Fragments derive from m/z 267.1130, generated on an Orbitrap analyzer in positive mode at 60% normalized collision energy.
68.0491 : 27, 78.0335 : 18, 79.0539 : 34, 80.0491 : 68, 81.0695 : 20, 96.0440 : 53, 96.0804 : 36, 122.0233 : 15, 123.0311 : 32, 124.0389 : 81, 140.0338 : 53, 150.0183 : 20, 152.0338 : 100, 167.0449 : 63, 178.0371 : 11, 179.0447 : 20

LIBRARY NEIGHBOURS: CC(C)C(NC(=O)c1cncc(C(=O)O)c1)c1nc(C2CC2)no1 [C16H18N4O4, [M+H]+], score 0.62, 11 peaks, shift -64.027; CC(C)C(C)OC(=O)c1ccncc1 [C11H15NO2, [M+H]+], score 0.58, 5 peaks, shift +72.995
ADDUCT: [M+H]+
NEUTRAL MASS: 266.1067
CANDIDATE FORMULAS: C8H16ClFN6O (-0.3 ppm), C16H14N2O2 (+0.7 ppm), C8H18N4O4S (+3.2 ppm), C13H15FN2O3 (-3.6 ppm); 11 CHNOPSFCl formulas within 5 ppm
FORMULA: C13H15FN2O3
FRAGMENTS: 167.0449 C7H7N2O3+; 152.0338 C7H6NO3+; 124.0389 C6H6NO2+; 123.0311 C6H5NO2+; 96.0804 C6H10N+; 96.0440 C5H6NO+; 80.0491 C5H6N+; 79.0539 C6H7+
RDBE: 7
SMILES: O=C(O)c1cncc(C(=O)NC2CCCCC2F)c1
